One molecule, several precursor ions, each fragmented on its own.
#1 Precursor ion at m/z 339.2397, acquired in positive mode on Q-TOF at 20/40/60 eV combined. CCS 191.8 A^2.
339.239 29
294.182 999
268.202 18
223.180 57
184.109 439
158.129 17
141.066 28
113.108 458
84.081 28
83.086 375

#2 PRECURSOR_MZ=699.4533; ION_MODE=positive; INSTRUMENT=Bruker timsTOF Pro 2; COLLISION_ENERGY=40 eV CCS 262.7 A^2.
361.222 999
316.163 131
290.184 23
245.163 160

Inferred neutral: 338.2324 from 339.2397 as [M+H]+, 338.2320 from 699.4533 as [2M+Na]+
What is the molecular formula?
C17H30N4O3
Fragment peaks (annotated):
from the [2M+Na]+ precursor, 361.222 C17H30N4NaO3+, 316.163 C15H23N3NaO3+, 245.163 C13H22N2NaO+
Give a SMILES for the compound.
CCNC(=O)NC(=O)C(C)N1CCN(C(=O)C2CCCCC2)CC1
Name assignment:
1-[2-(4-cyclohexanecarbonylpiperazin-1-yl)propanoyl]-3-ethylurea
